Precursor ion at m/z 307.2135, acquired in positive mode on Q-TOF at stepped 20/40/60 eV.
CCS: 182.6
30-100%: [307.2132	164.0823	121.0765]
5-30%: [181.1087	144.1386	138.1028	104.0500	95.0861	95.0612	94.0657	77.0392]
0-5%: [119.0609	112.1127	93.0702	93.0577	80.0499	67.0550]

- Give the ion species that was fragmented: [M+H]+
- Assigned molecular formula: C16H26N4O2
- Propose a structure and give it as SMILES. COCC1CCC(NC(=O)NC2CCc3[nH]cnc3C2)CC1
